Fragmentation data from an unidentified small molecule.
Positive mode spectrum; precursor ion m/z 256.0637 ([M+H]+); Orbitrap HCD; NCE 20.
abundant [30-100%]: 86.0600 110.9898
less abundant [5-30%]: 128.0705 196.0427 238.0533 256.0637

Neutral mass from [M+H]+: 256.0637 - 1.0073 = 255.0564 Da.
My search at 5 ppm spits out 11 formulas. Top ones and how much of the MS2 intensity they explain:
C11H13NO4S -0.4 ppm, 100%
C9H15F2NOS2 +0.4 ppm, 28%
C9H7F2N5O2 -1.4 ppm, 43%
C6H14ClN5O2S +2.9 ppm, 41%
C10H11FN3O2P -3.4 ppm, 33%
The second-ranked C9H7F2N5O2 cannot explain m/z 110.9898, whereas C11H13NO4S assigns it as C5H3OS+.
Formula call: C11H13NO4S | -0.4 ppm | RDBE 6
Going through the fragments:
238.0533 C11H12NO3S+, loss of water (H2O)
196.0427 C9H10NO2S+, loss of acetic acid (C2H4O2)
128.0705 C6H10NO2+, loss of C5H4O2S
110.9898 C5H3OS+, loss of C6H11NO3
86.0600 C4H8NO+, loss of C7H6O3S
Final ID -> O=C(O)CC1COCCN1C(=O)c1ccsc1 | C11H13NO4S
